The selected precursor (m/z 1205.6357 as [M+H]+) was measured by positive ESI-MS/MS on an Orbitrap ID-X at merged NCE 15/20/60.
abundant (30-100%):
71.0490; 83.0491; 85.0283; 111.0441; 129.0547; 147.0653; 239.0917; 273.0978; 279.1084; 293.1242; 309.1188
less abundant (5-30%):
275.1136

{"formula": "C59H96O25", "class": "Prenol lipids", "np_class": "Terpenoids > Triterpenoids > Lupane triterpenoids", "smiles": "CC12CCC3(C(=O)OC4OC(COC5OC(CO)C(OC6OC(C)C(O)C(O)C6O)C(O)C5O)C(O)C(O)C4O)CCC(C(=C)C)C3C1CCC1C3(C)CCC(OC4OCC(O)C(O)C4OC4OC(C)C(O)C(O)C4O)C(C)(C)C3CCC12C", "name": "Cussosaponin C", "main_family": "Ranunculaceae"}
